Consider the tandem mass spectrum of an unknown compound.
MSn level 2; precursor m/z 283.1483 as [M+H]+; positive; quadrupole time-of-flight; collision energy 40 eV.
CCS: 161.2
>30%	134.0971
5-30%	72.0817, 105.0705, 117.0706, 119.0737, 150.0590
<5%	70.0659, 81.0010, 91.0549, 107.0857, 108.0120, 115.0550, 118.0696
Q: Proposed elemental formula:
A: C14H22N2O2S
Q: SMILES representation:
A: CC(C)(CNS(C)(=O)=O)N1CCc2ccccc2C1
